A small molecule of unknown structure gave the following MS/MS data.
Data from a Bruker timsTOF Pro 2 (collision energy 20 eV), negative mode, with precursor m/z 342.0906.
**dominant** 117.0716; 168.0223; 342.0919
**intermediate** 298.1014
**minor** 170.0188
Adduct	[M-H]-
Neutral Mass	343.0975
Precursor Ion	C19H17ClNO3-
Fragments	298.1014 C18H17ClNO-; 168.0223 C8H7ClNO-; 117.0716 C9H9-
Neutral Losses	CO2 (carbon dioxide) to 298.1014
Formula	C19H18ClNO3
Rdbe	11
Groups	carboxylic acid, amide, benzene ring, pyrrolidine, aryl chloride
Smiles	Cc1c(Cl)cccc1C(=O)N1CC(C(=O)O)C(c2ccccc2)C1
